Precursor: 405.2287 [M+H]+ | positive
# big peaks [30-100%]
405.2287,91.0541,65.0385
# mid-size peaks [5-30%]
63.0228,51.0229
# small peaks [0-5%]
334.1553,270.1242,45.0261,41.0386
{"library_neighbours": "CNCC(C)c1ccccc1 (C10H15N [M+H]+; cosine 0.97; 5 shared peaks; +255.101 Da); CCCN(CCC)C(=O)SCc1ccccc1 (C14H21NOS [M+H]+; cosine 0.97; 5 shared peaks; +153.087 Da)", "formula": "C24H28N4O2", "diagnostic_ions": "91.0541 = benzyl/tropylium", "smiles": "CCN(CC)c1nc2cc(C(=O)NCC3CC3)ccc2c(=O)n1Cc1ccccc1", "instrument": "Orbitrap ID-X, MSn scans merged into one pseudo-MS2", "collision_energy": "NCE 20/40/45/60 merged"}
